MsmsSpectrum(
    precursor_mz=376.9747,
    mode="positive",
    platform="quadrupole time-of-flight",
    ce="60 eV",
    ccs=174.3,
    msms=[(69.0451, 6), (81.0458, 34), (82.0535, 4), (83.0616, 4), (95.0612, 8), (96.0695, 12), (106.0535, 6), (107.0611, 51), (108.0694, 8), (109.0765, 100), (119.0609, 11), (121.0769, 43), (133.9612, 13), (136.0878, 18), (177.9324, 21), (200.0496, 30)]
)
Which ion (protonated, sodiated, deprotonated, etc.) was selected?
[M+H]+
What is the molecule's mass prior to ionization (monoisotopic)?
375.9663
From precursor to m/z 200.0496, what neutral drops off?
C4H4BrNS
Write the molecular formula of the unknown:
C11H13BrN4O2S2
Which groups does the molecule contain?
sulfonamide, imidazole, thiazole, aryl bromide
Structural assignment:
s1c(S(=O)(=O)NC2CCn3ccnc3C2)nc(C)c1Br
